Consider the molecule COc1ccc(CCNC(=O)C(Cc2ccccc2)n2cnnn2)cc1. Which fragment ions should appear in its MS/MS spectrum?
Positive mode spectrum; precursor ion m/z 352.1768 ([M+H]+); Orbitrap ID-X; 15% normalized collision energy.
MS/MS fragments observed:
<mz>135.0804 296.1758 145.0760 324.1707 178.0864 150.0914 282.1489 254.1537 120.0808 352.1765 121.0648</mz>
<abundance>100 22 18 16 12 10 9 7 7 5 3</abundance>
<ion>"C9H11O+" "" "" "" "C10H12NO2+" "C9H12NO+" "C18H20NO2+" "C17H20NO+" "C8H10N+" "C19H22N5O2+" "C8H9O+"</ion>
